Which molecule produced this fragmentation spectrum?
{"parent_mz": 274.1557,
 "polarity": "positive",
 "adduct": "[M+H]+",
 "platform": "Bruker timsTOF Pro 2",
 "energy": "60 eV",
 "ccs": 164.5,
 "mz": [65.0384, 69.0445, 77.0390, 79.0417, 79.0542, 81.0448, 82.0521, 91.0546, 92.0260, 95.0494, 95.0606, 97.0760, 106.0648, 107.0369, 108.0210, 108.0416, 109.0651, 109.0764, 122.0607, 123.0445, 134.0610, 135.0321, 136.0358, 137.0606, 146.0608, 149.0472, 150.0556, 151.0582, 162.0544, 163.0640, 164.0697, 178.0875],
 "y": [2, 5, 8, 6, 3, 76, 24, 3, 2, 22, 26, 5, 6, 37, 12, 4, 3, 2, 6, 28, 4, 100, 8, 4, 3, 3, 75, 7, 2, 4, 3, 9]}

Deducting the [M+H]+ adduct from the precursor gives 274.1557 - 1.0073 = 273.1484 Da.
Mass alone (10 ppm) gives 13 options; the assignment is C15H19N3O2, error +2.6 ppm, RDBE 8.
Which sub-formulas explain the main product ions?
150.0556 C8H8NO2+, loss of C7H12N2
135.0321 C7H5NO2+, loss of C8H15N2
123.0445 C7H7O2+, loss of C8H13N3
107.0369 C6H5NO+, loss of C9H15N2O
95.0606 C5H7N2+, loss of C10H13NO2
82.0521 C4H6N2+, loss of C11H14NO2
81.0448 C4H5N2+, loss of C11H15NO2
The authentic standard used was 4-[(1-ethyl-1H-pyrazol-5-yl)methyl]-6-methoxy-3,4-dihydro-2H-1,4-benzoxazine, C15H19N3O2, SMILES CCn1nccc1CN1CCOc2ccc(OC)cc21.
